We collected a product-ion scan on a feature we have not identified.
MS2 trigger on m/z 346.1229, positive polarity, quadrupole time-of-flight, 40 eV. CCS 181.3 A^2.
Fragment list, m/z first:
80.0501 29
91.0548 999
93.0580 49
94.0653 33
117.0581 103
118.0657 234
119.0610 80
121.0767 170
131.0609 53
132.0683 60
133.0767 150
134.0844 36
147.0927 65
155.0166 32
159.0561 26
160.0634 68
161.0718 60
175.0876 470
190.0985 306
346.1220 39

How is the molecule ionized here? [M+H]+
Which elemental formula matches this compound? C17H19N3O3S
What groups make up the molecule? lactam, sulfonamide, benzene ring, pyridine
Structure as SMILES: Cc1ccccc1S(=O)(=O)NC1CC(=O)N(C)C1c1cccnc1
